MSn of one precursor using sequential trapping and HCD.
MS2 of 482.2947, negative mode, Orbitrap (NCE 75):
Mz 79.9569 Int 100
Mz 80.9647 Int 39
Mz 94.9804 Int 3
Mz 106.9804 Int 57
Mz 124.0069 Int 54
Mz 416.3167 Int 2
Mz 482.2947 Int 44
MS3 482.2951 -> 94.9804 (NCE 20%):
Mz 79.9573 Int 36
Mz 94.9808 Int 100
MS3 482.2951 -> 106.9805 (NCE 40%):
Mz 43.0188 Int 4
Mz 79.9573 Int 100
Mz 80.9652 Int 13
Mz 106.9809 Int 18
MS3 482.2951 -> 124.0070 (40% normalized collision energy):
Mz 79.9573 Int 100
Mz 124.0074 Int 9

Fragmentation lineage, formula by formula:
C26H44NO5S- -(C25H41NO2)-> CH3O3S-
C26H44NO5S- -(C24H41NO2)-> C2H3O3S-
C26H44NO5S- -(C24H38O2)-> C2H6NO3S-
adduct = [M-H]-
formula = C26H45NO5S
class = Steroids and steroid derivatives
smiles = CC(CCC(=O)NCCS(=O)(=O)O)C1CCC2C3CCC4CC(O)CCC4(C)C3CCC12C
name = Taurolithocholic acid
